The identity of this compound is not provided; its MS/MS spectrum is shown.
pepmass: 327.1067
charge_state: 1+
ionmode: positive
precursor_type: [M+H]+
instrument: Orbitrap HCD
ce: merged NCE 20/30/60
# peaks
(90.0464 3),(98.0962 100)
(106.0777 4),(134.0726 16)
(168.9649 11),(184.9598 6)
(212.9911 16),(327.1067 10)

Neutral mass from [M+H]+: 327.1067 - 1.0073 = 326.0994 Da.
Elemental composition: C15H23BrN2O, +0.1 ppm, RDBE 5.
Consistent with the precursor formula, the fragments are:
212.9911 C9H10BrO+, loss of C6H14N2
184.9598 C7H6BrO+, loss of C8H18N2
168.9649 C7H6Br+, loss of C8H18N2O
134.0726 C9H10O+, loss of C6H14BrN2
106.0777 C8H10+, loss of C7H14BrN2O
98.0962 C6H12N+, loss of C9H12BrNO
90.0464 C7H6+, loss of C8H18BrN2O
Fragment-to-structure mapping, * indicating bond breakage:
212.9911 *Cc1cc(Br)ccc1OCC
168.9649 *Cc1cc(Br)ccc1*
134.0726 *Cc1cc(*)ccc1OCC
98.0962 *CC1CCNCC1
Structure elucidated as CCOc1ccc(Br)cc1CNCC1CCNCC1; its formula is C15H23BrN2O.
